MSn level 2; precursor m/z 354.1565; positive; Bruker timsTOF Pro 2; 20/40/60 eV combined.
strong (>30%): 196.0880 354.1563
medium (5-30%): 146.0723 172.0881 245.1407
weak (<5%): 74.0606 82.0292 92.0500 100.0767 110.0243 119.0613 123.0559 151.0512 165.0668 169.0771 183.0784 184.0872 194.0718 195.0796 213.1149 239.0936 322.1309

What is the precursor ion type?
[M+H]+
Formula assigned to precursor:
C18H20N5O3+
Main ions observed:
196.0880 C12H10N3+; 172.0881 C10H10N3+; 146.0723 C8H8N3+
Based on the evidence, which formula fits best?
C18H19N5O3
Degree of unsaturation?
12
Proposed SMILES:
C1(c2nc(-c3cccnc3)c[nH]2)CC(OC)CN1C(=O)Cc1ccon1
Exam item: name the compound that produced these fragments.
1-[(2S,4R)-4-methoxy-2-[4-(pyridin-3-yl)-1H-imidazol-2-yl]pyrrolidin-1-yl]-2-(1,2-oxazol-3-yl)ethan-1-one
